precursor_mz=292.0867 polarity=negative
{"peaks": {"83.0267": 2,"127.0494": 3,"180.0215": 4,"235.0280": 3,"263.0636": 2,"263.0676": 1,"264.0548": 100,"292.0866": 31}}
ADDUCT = [M-H]-
NEUTRAL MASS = 293.0931
CANDIDATE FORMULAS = C10H17FN3O4P (-0.3 ppm), C12H15N5O2S (-2.3 ppm), C14H16ClN3O2 (+3.0 ppm); 38 CHNOPSFCl formulas within 10 ppm
FORMULA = C14H16ClN3O2
PRECURSOR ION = C14H15ClN3O2-
FRAGMENTS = 264.0548 C12H11ClN3O2-, 180.0215 C9H7ClNO-
GROUPS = amide, urea, benzene ring, aryl chloride
SMILES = O=C1NCC(C(=O)NC2(c3ccc(Cl)cc3)CCC2)N1
INSTRUMENT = Bruker timsTOF Pro 2
COLLISION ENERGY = 20 eV
CCS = 169.1
